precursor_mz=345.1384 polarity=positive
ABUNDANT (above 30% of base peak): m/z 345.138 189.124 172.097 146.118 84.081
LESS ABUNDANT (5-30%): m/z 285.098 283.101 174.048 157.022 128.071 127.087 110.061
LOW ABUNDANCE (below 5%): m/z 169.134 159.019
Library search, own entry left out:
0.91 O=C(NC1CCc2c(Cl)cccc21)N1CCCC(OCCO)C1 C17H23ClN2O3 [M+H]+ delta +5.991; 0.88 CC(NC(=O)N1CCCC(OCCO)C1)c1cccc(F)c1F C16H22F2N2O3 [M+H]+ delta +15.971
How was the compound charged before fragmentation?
[M+H]+
Which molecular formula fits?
C16H22ClFN2O3
The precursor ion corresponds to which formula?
C16H23ClFN2O3+
Diagnostic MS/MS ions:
84.081 = tetrahydropyridinium (piperidine type)
Degree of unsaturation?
6
Elucidated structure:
CC(NC(=O)N1CCCC(OCCO)C1)c1c(F)cccc1Cl
Instrument:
Bruker timsTOF Pro 2
Collision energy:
20 eV
CCS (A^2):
171.2
